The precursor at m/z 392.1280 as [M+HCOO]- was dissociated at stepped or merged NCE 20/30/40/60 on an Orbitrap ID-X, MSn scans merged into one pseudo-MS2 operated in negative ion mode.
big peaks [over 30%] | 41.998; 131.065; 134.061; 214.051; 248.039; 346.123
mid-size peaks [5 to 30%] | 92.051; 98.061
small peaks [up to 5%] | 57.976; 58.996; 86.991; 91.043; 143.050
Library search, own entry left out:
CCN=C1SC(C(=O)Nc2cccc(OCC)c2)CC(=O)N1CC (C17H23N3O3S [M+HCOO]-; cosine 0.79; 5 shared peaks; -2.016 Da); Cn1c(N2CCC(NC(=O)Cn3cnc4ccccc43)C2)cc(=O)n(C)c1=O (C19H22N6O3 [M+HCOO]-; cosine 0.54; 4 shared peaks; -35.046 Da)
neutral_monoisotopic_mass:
347.1304
Which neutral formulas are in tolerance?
C18H14FN7 (+0.9 ppm), C11H22N7O2PS (+1.3 ppm), C17H21N3O3S (-1.6 ppm), C25H17NO (-3.5 ppm), C9H20ClF2N7O3 (+4.0 ppm); 37 CHNOPSFCl formulas within 5 ppm
What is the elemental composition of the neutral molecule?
C17H21N3O3S
Ion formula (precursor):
C18H22N3O5S-
Major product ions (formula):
346.123 C17H20N3O3S-; 248.039 C12H10NO3S-; 214.051 C12H8NO3-; 134.061 C8H8NO-; 131.065 C5H11N2S-
Connectivity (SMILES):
CCN=C1SC(CC(=O)Nc2ccc(C(C)=O)cc2)C(=O)N1CC
